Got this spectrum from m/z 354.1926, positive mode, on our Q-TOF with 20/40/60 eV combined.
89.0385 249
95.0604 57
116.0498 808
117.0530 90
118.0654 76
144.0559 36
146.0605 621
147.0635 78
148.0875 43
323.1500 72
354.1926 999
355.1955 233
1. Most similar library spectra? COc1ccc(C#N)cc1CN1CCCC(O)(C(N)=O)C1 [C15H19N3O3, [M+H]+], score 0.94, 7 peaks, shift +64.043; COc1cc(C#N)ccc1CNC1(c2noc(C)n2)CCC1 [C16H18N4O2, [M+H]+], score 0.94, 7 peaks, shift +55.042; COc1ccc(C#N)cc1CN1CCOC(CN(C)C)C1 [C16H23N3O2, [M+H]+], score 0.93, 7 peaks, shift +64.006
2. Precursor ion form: [M+H]+
3. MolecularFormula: C19H23N5O2
4. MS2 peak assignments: 146.0605 C9H8NO+; 116.0498 C8H6N+; 89.0385 C7H5+
5. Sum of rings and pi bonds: 11
6. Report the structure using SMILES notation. c1c(C2CN(Cc3cc(C#N)ccc3OC)CC2C(=O)NC)cnn1C
